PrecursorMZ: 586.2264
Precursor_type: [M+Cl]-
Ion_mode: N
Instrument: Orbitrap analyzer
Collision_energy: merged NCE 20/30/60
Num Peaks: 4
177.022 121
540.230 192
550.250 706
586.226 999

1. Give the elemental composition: C31H39Cl2N5
2. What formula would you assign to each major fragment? 550.250 C31H38Cl2N5-, 177.022 C9H6ClN2-
3. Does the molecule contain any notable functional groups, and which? tertiary amine, benzene ring, pyridine, aryl chloride
4. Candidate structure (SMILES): CN(CCCCCCNc1ccnc2cc(Cl)ccc12)CCCCCCNc1ccnc2cc(Cl)ccc12
